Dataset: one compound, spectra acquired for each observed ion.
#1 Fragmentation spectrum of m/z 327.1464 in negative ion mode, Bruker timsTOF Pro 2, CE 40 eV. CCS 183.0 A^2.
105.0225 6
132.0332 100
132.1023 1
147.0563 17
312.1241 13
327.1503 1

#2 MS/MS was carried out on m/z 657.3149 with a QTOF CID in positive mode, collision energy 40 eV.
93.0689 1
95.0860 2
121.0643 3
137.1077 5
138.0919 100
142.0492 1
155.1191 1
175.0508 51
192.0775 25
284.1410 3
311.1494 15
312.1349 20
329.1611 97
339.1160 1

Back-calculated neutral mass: 328.1537 from 327.1464 as [M-H]-, 328.1538 from 657.3149 as [2M+H]+.
{"formula": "C17H20N4O3", "fragments": "from the [2M+H]+ precursor, 329.1611 C17H21N4O3+; 312.1349 C17H18N3O3+; 192.0775 C9H10N3O2+; 175.0508 C9H7N2O2+; 138.0919 C8H12NO+", "smiles": "COc1cccc2c(C(=O)NC3CCC(=O)NC3C3CC3)n[nH]c12"}
